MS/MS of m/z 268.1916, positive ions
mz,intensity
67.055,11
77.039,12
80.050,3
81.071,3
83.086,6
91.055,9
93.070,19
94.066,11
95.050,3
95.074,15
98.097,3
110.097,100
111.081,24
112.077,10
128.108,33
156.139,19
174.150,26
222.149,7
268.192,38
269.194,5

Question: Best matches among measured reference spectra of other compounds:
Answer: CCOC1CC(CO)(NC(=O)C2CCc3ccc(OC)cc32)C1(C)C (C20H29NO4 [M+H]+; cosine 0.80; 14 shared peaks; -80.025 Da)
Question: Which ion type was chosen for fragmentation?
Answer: [M+H]+
Question: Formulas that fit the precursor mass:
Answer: C12H26FNO4 (-1.0 ppm), C15H25NO3 (+3.3 ppm), C13H27F2NS (+4.1 ppm), C13H22FN5 (-6.0 ppm), C8H22FN7O2 (+9.1 ppm); 8 CHNOPSFCl formulas within 10 ppm
Question: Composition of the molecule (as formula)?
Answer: C15H25NO3
Question: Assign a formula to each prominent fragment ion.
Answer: 174.150 C9H20NO2+, 156.139 C9H18NO+, 128.108 C7H14NO+, 111.081 C7H11O+, 110.097 C7H12N+, 95.074 C6H9N+, 93.070 C7H9+, 77.039 C6H5+
Question: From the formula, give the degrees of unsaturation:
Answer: 4
Question: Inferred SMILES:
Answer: CCOC1CC(CO)(NC(=O)C2CC=CC2)C1(C)C
Question: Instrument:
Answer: Bruker timsTOF Pro 2
Question: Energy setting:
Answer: 20/40/60 eV combined
